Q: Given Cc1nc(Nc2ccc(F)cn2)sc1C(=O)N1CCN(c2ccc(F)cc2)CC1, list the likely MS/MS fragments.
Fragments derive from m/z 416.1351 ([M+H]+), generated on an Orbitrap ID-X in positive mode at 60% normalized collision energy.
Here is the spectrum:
42.0338 (I=5)
44.9793 (I=16)
76.0214 (I=5)
86.0057 (I=12)
88.0214 (I=3)
116.0163 (I=3)
123.0352 (I=5)
155.0072 (I=25)
178.0900 (I=3)
208.0338 (I=100)
236.0286 (I=86)
